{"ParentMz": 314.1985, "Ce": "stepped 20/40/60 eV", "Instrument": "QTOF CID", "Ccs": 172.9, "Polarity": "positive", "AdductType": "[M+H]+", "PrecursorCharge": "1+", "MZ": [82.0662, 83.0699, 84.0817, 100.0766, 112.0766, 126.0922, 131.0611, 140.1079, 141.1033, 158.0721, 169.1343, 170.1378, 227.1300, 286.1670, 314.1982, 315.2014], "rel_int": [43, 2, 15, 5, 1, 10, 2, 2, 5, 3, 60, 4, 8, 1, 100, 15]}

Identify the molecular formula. C17H23N5O. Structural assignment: c1ccc(-n2ncnc2CN2CCC(N3CCOCC3)C2)cc1.
